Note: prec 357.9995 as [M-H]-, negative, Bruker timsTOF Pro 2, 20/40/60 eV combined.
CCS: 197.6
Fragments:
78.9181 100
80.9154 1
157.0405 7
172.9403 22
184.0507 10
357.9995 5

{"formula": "C16H11BrFN3O", "fragments": "184.0507 C10H6N3O-; 172.9403 C6H3BrF-; 78.9181 Br-", "smiles": "c1ccccc1-n1cc(NC(=O)c2c(F)cccc2Br)cn1"}
